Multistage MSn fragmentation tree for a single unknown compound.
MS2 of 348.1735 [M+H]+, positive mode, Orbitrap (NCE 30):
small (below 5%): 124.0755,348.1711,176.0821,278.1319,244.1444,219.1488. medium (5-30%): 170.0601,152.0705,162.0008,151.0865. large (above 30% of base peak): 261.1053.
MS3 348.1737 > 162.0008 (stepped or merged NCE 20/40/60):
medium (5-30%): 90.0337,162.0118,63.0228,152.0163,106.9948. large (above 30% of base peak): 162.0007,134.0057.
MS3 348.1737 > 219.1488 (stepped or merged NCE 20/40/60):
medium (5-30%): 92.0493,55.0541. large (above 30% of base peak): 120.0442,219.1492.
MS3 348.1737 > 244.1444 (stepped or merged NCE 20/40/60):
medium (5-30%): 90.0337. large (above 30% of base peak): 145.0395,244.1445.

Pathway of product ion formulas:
C18H26N3O2S+ -(C10H22N2O)-> C8H4NOS+
C18H26N3O2S+ -(C5H7NOS)-> C13H19N2O+
Formula	C18H25N3O2S
Smiles	CC(C)C(=O)NC(=S)Nc1ccc(C(=O)N2CCCCCC2)cc1
